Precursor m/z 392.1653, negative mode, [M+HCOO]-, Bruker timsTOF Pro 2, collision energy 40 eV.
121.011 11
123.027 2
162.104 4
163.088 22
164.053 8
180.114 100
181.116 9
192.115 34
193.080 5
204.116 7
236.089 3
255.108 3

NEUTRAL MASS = 347.1667
CANDIDATE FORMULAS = C18H25N3O2S (+1.0 ppm), C15H23F2N3O4 (+4.1 ppm), C11H28ClFN5O2P (+5.1 ppm); 50 CHNOPSFCl formulas within 10 ppm
FORMULA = C18H25N3O2S
FRAGMENTS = 192.115 C10H14N3O-; 180.114 C9H14N3O-; 163.088 C9H11N2O-
SMILES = C(NC(=O)NCCS(=O)Cc1ccccc1)C1CCC(C#N)CC1
